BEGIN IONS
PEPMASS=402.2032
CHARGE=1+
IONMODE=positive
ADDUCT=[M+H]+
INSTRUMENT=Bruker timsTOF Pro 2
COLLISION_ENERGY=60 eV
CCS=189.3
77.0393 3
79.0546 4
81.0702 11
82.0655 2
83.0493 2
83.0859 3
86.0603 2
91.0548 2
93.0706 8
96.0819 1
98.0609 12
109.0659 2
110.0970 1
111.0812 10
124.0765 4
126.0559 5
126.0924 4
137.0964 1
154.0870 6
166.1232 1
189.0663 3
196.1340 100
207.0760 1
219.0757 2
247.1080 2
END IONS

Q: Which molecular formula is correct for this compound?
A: C21H27N3O5
Q: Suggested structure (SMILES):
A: COc1cc2ncn(CCCC(=O)N3CCC4(CCOC4)C3)c(=O)c2cc1OC
